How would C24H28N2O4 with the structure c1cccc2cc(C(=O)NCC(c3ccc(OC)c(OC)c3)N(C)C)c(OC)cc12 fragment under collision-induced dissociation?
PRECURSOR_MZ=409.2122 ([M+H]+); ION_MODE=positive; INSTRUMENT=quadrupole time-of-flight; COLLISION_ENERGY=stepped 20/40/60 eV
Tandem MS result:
over 30%: 185.060 [C12H9O2+]; 364.155 [C22H22NO4+]
5 to 30%: 127.055 [C10H7+]; 170.037 [C11H6O2+]; 142.042 [C10H6O+]
up to 5%: 129.070 [C10H9+]
